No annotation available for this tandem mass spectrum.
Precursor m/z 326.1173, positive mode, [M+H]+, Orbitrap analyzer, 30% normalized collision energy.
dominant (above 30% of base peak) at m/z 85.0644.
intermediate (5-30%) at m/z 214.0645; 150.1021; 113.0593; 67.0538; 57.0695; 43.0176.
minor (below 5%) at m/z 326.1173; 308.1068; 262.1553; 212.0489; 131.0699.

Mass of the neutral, [M+H]+ basis: 326.1173 - 1.0073 = 325.1100 Da
Considering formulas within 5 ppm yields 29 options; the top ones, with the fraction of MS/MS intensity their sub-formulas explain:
C12H13F2N7O2 +0.4 ppm, 98%
C13H17FN5O2P -1.1 ppm, 98%
C14H19N3O4S +1.2 ppm, 100%
C11H20FN3O5S -2.3 ppm, 99%
C11H17F2N3O6 +4.6 ppm, 98%
While C14H19N3O4S and C11H20FN3O5S explain an equal share of the peaks, the assignment goes to C14H19N3O4S (+1.2 ppm, RDBE 7).
Assign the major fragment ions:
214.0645 C8H12N3O2S+, loss of C6H8O2
113.0593 C6H9O2+, loss of C8H11N3O2S
85.0644 C5H9O+, loss of C9H11N3O3S
67.0538 C5H7+, loss of C9H13N3O4S
57.0695 C4H9+, loss of C10H11N3O4S; butyl cation
Assigned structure CN1c2ccc(NC(=O)C3CCOCC3)cc2N(C)S1(=O)=O; molecular formula C14H19N3O4S.
